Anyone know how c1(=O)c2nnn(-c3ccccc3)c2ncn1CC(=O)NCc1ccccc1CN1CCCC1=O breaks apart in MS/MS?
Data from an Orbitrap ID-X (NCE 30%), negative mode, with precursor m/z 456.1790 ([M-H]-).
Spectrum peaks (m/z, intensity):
INTENSE, 30-100%: 122.035 141.045 [C9H5N2-] 212.057 [C10H6N5O-] 226.072 [C11H8N5O-] 285.135. MODERATE, 5-30%: 41.998 [CNO-] 98.036 164.058 170.072 184.051 198.066 286.118.
